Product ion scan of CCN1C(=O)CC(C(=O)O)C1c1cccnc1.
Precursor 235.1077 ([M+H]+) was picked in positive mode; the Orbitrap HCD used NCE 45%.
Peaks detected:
44.050 11 = C2H6N+
80.049 98 = C5H6N+
84.081 29 = C5H10N+
91.054 2
103.054 2 = C8H7+
107.060 5 = C6H7N2+
118.065 18 = C8H8N+
120.081 100 = C8H10N+
146.060 10 = C9H8NO+
164.071 46 = C9H10NO2+
192.066 4 = C10H10NO3+
235.108 6 = C12H15N2O3+
